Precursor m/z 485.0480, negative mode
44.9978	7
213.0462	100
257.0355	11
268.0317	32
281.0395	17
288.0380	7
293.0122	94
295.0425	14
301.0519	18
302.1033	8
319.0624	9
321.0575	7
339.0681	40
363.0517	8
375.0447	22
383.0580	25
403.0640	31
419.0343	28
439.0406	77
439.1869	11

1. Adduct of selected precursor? [M+HCOO]-
2. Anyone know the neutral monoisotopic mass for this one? 440.0499
3. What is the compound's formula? C18H12ClF3N4O4
4. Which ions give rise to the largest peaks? 439.0406 C18H11ClF3N4O4-, 403.0640 C18H10F3N4O4-, 44.9978 CHO2-
5. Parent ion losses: CH2O2 (formic acid from the adduct) to 439.0406
6. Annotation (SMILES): Nc1nc(-n2cc(C(=O)O)c(=O)c3cc(F)c(N4CC(O)C4)c(Cl)c32)c(F)cc1F
7. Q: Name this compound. Delafloxacin
8. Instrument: Orbitrap ID-X
9. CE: merged NCE 15/20/60
